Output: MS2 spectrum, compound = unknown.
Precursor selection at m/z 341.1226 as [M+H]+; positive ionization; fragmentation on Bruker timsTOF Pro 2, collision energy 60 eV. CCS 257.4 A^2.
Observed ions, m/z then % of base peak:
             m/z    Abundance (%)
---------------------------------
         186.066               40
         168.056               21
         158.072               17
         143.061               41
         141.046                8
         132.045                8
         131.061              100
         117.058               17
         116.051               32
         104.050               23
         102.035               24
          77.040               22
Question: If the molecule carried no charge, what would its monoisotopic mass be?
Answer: 340.1147
Question: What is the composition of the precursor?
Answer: C15H16F3N4O2+
Question: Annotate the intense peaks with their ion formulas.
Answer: 186.066 C10H8N3O+, 116.051 C5H7FNO+
Question: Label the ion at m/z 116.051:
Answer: C5H7FNO+
Question: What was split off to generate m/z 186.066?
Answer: C5H8F3NO
Question: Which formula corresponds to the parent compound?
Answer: C15H15F3N4O2
Question: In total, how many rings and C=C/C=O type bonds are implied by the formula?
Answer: 9
Question: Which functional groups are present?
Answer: methoxy; urea; benzene ring; pyrazole; trifluoromethyl
Question: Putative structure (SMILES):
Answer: c1cccc(-n2cc(NC(=O)N3CC(OC)(C(F)(F)F)C3)cn2)c1
Question: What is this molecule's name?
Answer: 3-methoxy-N-(1-phenyl-1H-pyrazol-4-yl)-3-(trifluoromethyl)azetidine-1-carboxamide
